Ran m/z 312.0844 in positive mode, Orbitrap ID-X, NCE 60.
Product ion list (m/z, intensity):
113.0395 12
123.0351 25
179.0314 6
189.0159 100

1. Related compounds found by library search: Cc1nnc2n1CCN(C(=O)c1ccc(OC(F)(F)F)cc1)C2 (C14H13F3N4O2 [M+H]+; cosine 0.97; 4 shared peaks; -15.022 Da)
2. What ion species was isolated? [M+H-H2O]+
3. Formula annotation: C15H14F3NO4
4. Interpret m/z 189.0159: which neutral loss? C7H9NO
5. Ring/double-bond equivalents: 8
6. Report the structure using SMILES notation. CC(O)(CNC(=O)c1ccc(OC(F)(F)F)cc1)c1ccco1
